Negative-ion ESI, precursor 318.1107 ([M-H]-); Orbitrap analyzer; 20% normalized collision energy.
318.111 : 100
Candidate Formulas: C8H14F5N7O (-0.1 ppm), C9H23Cl2N5O3 (+0.6 ppm), C16H13N7O (-0.6 ppm), C11H24F2NO3PS (-0.9 ppm), C18H16F3NO (-1.3 ppm); 24 CHNOPSFCl formulas within 5 ppm
Formula: C16H13N7O
Rdbe: 14
